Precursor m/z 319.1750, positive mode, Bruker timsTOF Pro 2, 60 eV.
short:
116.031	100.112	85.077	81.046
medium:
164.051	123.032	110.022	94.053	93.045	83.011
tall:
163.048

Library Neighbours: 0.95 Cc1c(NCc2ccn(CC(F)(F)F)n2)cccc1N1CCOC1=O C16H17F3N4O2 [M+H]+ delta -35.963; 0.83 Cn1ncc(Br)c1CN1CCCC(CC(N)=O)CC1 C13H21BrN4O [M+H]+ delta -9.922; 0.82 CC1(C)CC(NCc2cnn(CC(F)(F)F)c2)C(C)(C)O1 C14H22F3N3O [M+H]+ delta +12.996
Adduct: [M+H]+
Neutral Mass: 318.1667
Formula: C14H21F3N4O
Precursor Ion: C14H22F3N4O+
Fragments: 163.048 C6H6F3N2+; 85.077 C4H9N2+; 83.011 C2H2F3+
Smiles: CC(C)CN1CCN(Cc2ccn(CC(F)(F)F)n2)CC1=O
